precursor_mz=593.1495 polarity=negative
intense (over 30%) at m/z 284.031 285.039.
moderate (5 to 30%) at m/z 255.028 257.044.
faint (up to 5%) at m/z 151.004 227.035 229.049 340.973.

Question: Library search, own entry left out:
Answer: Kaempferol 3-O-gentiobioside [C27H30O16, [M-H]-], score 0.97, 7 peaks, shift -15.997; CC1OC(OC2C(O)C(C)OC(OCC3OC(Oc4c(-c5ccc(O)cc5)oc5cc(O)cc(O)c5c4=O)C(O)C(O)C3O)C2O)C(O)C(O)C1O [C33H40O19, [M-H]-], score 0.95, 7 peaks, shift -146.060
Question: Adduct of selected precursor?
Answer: [M-H]-
Question: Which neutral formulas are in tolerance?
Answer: C27H41Cl2O4PS2 (+1.1 ppm), C27H30O15 (-2.9 ppm), C29H33ClFO8P (-3.0 ppm), C29H28Cl2N6O4 (+3.1 ppm), C29H27ClF4N2O5 (+3.9 ppm); 452 CHNOPSFCl formulas within 5 ppm
Question: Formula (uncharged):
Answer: C27H30O15
Question: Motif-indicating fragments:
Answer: 151.004 = flavonoid A-ring RDA ion (1,3A-)
Question: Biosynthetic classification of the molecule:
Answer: Shikimates and Phenylpropanoids; Flavonoids
Question: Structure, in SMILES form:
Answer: CC1OC(OCC2OC(Oc3c(-c4ccc(O)cc4)oc4cc(O)cc(O)c4c3=O)C(O)C(O)C2O)C(O)C(O)C1O
Question: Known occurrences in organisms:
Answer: Ginkgo biloba, Camellia sinensis, Prunus avium, Morinda morindoides and 134 more
Question: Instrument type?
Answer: Orbitrap ID-X
Question: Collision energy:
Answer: NCE 45
